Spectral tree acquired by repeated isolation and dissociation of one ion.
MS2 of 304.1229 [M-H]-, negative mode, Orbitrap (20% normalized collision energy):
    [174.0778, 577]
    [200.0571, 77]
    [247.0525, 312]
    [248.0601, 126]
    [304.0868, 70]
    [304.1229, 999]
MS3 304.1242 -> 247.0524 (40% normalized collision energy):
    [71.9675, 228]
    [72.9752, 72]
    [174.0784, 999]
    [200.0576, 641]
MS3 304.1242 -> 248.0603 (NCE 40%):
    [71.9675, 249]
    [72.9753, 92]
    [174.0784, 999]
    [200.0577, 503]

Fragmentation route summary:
C14H18N5OS- -(C4H9)-> C10H9N5OS-
C14H18N5OS- -(C4H8)-> C10H10N5OS-
{"formula": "C14H19N5OS", "name": "2-(tert-butylsulfanyl)-N-[5-(6-methylpyridin-2-yl)-4H-1,2,4-triazol-3-yl]acetamide", "smiles": "c1(NC(=O)CSC(C)(C)C)n[nH]c(-c2cccc(C)n2)n1"}
